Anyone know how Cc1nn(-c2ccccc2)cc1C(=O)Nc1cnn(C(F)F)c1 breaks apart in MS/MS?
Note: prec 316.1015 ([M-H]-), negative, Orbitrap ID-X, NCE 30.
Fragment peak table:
MZ=65.0140; height=68; assignment=C3HN2-
MZ=92.0249; height=1000; assignment=C4H2N3-
MZ=112.0313; height=52; assignment=C4H3FN3-
MZ=116.0500; height=25
MZ=138.0104; height=54; assignment=C5HFN3O-
MZ=157.0766; height=56; assignment=C10H9N2-
MZ=227.0730; height=39
MZ=249.0777; height=750; assignment=C14H9N4O-
MZ=269.0837; height=26; assignment=C14H10FN4O-
MZ=276.0887; height=139; assignment=C15H10N5O-
MZ=296.0949; height=204; assignment=C15H11FN5O-
MZ=316.1013; height=234; assignment=C15H12F2N5O-
